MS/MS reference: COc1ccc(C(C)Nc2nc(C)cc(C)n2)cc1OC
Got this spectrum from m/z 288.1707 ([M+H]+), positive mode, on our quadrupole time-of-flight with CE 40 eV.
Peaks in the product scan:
30-100%	124.0874 [C6H10N3+], 150.0681, 165.0915 [C10H13O2+]
5-30%	79.0544 [C6H7+], 103.0545 [C8H7+], 105.0700 [C8H9+], 107.0607 [C6H7N2+], 120.0570 [C6H6N3+], 121.0645 [C8H9O+], 133.0651 [C9H9O+], 134.0728 [C7H8N3+], 135.0446 [C8H7O2+], 150.1034 [C8H12N3+]
0-5%	77.0389 [C6H5+], 91.0544 [C7H7+], 107.0494 [C7H7O+], 118.0418, 119.0491 [C8H7O+], 122.0720 [C6H8N3+], 149.0601 [C9H9O2+]
Collision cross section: 167.7
